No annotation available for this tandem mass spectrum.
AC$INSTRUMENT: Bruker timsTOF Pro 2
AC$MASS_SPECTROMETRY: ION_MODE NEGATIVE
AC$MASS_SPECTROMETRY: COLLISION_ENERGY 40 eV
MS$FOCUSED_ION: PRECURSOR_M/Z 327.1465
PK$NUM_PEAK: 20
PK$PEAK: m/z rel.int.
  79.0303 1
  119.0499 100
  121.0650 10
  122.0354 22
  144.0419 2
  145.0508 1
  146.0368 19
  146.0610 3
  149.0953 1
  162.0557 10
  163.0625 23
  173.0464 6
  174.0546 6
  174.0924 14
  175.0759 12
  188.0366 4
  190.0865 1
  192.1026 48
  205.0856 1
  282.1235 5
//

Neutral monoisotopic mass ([M-H]-): 327.1465 + 1.0073 = 328.1538 Da
Mass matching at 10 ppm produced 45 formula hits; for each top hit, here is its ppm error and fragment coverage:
C17H20N4O3 +0.7 ppm, 100%
C10H20N10OS -1.4 ppm, 99%
C11H21N8O2P +3.9 ppm, 100%
C15H25N2O4P -4.3 ppm, 99%
C13H16N10O +8.9 ppm, 99%
Both C17H20N4O3 and C11H21N8O2P account for the product ions equally. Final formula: C17H20N4O3 (+0.7 ppm, RDBE 10).
Reading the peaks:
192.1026 C11H14NO2-, loss of C6H5N3O
163.0625 C7H7N4O-, loss of C10H12O2
146.0368 C7H4N3O-, loss of C10H15NO2
122.0354 C5H4N3O-, loss of C12H15NO2
119.0499 C8H7O-, loss of C9H12N4O2
Suggested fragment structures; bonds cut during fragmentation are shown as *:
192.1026 *C(Cc1ccc(OCC)cc1)C(N)=O
146.0368 *C(*)CNC(=O)c1cnccn1
122.0354 *NC(=O)c1cnccn1
119.0499 *c1ccc(OCC)cc1
Compound: CCOc1ccc(CC(CNC(=O)c2cnccn2)C(N)=O)cc1; Formula: C17H20N4O3
